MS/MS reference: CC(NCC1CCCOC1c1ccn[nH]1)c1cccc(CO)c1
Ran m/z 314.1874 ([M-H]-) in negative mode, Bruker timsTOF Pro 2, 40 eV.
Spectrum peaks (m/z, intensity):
mass_to_charge 80.0382 y 25
mass_to_charge 81.0456 y 16
mass_to_charge 107.0503 y 7
mass_to_charge 107.0618 y 7
mass_to_charge 117.0468 y 9
mass_to_charge 120.0818 y 7
mass_to_charge 121.0773 y 100
mass_to_charge 123.0926 y 6
mass_to_charge 131.0612 y 5
mass_to_charge 133.0771 y 62
mass_to_charge 135.0926 y 20
mass_to_charge 151.0879 y 10
mass_to_charge 176.1200 y 11
mass_to_charge 180.1148 y 17
mass_to_charge 312.1708 y 7
mass_to_charge 314.1873 y 20
